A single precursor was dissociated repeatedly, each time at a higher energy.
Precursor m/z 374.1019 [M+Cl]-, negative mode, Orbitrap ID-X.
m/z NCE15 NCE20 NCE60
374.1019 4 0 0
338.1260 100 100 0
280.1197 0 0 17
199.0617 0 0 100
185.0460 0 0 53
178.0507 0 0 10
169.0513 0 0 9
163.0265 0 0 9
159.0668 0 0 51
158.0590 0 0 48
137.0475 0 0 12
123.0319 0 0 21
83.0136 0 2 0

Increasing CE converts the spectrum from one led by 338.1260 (C17H16N5O3-) to one led by 199.0617 (C10H7N4O-).
FRAGMENTS	338.1260 C17H16N5O3-; 280.1197 C15H14N5O-; 199.0617 C10H7N4O-; 185.0460 C9H5N4O-; 178.0507 C9H8NO3-; 158.0590 C8H6N4-
FORMULA	C17H17N5O3
SMILES	COc1cn(CC(=O)Nc2cccc(-c3ncn[nH]3)c2)c(C)cc1=O
